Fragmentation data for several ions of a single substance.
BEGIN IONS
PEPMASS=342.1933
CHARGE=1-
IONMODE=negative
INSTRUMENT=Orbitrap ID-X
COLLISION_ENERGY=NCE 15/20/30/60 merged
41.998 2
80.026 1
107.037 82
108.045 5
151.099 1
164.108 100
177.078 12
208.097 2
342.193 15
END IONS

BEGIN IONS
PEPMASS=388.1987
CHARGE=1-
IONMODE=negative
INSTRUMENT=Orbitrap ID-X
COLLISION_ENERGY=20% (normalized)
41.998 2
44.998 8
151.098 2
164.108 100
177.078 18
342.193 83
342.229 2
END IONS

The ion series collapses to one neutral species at 343.2006 from 342.1933 as [M-H]-, 343.2005 from 388.1987 as [M+HCOO]-.
So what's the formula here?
C18H25N5O2
Key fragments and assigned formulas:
from the [M+HCOO]- precursor, 342.193 C18H24N5O2-, 177.078 C8H9N4O-, 164.108 C10H14NO-
Elucidated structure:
Cc1nc2n(n1)CC(NC(=O)Nc1cccc(OCC(C)C)c1)CC2
